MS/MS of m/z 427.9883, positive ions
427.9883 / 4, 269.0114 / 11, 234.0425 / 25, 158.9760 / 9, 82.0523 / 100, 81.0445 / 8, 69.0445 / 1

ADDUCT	[M+H]+
NEUTRAL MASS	426.9813
FORMULA	C18H13Cl4N3O
FRAGMENTS	269.0114 C11H9Cl2N3O+; 234.0425 C11H9ClN3O+; 158.9760 C7H5Cl2+; 82.0523 C4H6N2+; 81.0445 C4H5N2+
CLASS	Benzene and substituted derivatives / Halobenzenes
GROUPS	benzene ring; imidazole; aryl chloride
SMILES	Clc1ccc(C(Cn2ccnc2)=NOCc2ccc(Cl)cc2Cl)c(Cl)c1
NAME	oxiconazole
INSTRUMENT	Orbitrap ID-X
COLLISION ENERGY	NCE 30
